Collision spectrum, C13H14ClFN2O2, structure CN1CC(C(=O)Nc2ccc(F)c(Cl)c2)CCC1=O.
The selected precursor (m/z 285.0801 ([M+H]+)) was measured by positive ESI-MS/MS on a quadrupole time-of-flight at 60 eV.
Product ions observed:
DOMINANT, above 30% of base peak	109.033 111.048 116.990 128.990 144.002
INTERMEDIATE, 5-30%	84.081 146.017
